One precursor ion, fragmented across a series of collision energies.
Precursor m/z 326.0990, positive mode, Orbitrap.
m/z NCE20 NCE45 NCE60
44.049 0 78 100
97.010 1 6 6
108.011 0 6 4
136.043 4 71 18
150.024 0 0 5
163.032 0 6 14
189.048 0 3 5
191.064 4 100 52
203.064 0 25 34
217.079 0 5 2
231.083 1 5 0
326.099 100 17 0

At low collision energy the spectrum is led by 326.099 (C14H20N3O2S2+); at high energy, 44.049 (C2H6N+) takes over.
What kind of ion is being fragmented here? [M+H]+. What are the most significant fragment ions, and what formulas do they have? 203.064 C11H11N2S+; 191.064 C10H11N2S+; 163.032 C8H7N2S+; 136.043 C4H10NO2S+; 44.049 C2H6N+. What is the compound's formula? C14H19N3O2S2. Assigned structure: CCS(=O)(=O)NCCn1nc(-c2ccsc2)cc1C1CC1.
